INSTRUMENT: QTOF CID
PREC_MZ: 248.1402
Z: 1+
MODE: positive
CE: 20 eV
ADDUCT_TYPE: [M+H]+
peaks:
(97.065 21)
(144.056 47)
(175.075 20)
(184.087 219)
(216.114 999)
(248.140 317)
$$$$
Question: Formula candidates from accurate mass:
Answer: C10H18FN3O3 (-1.2 ppm), C11H22NO3P (-3.3 ppm), C13H17N3O2 (+3.4 ppm), C8H18ClN7 (+6.9 ppm), C8H17F4N3O (+8.7 ppm); 6 CHNOPSFCl formulas within 10 ppm
Question: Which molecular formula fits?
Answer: C13H17N3O2
Question: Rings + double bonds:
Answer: 7
Question: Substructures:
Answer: methoxy, nitrile, pyridine, pyrrolidine
Question: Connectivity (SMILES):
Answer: COCC1CC(OC)CN1c1cc(C#N)ccn1
